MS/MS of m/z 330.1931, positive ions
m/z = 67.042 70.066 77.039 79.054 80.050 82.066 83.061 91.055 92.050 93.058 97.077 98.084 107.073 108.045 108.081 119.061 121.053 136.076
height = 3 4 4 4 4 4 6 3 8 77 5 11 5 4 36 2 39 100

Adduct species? [M+H]+. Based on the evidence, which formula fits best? C17H23N5O2. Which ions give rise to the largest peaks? 136.076 C8H10NO+; 108.081 C7H10N+; 93.058 C6H7N+. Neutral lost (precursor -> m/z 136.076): C9H14N4O. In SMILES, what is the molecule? CCc1c(C(=O)NC2CCC(=O)NC2c2ccnn2C)ccn1C. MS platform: Bruker timsTOF Pro 2. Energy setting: 60 eV. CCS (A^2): 183.1.
